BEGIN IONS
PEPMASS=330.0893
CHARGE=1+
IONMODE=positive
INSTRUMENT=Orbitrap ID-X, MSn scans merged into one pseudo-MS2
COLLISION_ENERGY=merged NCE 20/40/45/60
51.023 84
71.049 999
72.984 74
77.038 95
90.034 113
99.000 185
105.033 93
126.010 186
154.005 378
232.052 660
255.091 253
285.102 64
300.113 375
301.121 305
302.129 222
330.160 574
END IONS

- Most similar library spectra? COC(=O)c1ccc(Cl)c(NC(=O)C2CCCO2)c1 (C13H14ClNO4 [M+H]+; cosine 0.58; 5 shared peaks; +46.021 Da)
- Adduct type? [M+H]+
- Composition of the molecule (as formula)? C18H16ClNO3
- Main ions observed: 232.052 C13H11ClNO+; 154.005 C7H5ClNO+; 126.010 C6H5ClN+; 105.033 C7H5O+; 90.034 C6H4N+; 77.038 C6H5+; 71.049 C4H7O+; 51.023 C4H3+
- Functional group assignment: amide; ketone; benzene ring; aryl chloride
- Structural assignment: O=C(c1ccccc1)c1cc(Cl)ccc1NC(=O)C1CCCO1
